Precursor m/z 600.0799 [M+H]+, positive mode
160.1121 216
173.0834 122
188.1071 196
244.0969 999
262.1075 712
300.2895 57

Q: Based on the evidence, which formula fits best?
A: C27H26BrN3O6S
Q: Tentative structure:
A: C(=O)(c1cc2ccc(N(CC)CC)cc2oc1=O)N1CCN(C(=O)C2=Cc3c(Br)cccc3S2(=O)=O)CC1
Q: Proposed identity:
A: STAT3-IN-3
Q: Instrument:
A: Orbitrap ID-X
Q: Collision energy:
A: stepped or merged NCE 15/20/60
